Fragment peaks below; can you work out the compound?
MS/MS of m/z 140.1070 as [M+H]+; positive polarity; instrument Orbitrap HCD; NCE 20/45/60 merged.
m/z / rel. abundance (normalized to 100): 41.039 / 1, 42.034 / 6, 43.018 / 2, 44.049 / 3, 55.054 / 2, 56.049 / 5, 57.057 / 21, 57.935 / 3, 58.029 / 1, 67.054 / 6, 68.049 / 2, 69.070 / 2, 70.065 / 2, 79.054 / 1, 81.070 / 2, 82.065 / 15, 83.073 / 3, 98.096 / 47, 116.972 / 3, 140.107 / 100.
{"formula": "C8H13NO", "class": "Tropane alkaloids", "smiles": "CN1C2CCC1CC(=O)C2", "name": "(1R,5S)-8-methyl-8-azabicyclo[3.2.1]octan-3-one"}
